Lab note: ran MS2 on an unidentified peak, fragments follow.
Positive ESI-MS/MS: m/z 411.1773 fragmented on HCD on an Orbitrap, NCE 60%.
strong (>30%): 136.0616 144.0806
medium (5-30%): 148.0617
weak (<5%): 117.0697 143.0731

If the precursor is [M+H]+, then M = 411.1773 - 1.0073 = 410.1700 Da.
The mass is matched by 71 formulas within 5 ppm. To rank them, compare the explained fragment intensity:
C20H22N6O4 -0.6 ppm, 100%
C15H23ClN10O2 +1.5 ppm, 100%
C14H23N10O3P +2.0 ppm, 100%
C15H22F4N6O3 +2.6 ppm, 100%
Tie-break: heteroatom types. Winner C20H22N6O4 (-0.6 ppm, RDBE 13); runner-up C15H23ClN10O2 needs more element kinds.
Fragment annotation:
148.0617 C6H6N5+, loss of C14H17NO4
144.0806 C10H10N+, loss of C10H13N5O4
136.0616 C5H6N5+, loss of C15H17NO4; protonated adenine
Final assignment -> A2AR-agonist-1, C20H22N6O4, OCC1OC(n2cnc3c(NCCc4c[nH]c5ccccc45)ncnc32)C(O)C1O
This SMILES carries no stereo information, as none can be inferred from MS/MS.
